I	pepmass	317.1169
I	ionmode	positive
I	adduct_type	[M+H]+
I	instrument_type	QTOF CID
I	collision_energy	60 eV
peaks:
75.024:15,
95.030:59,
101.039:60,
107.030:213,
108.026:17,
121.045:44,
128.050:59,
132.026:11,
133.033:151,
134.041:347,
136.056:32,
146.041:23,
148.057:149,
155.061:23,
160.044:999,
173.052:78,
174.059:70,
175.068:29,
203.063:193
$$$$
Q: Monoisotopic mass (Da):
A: 316.1084
Q: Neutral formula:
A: C14H13FN6O2
Q: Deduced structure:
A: c1(OC)nc(NC(=O)c2cc(C)n(-c3ccc(F)cc3)n2)n[nH]1
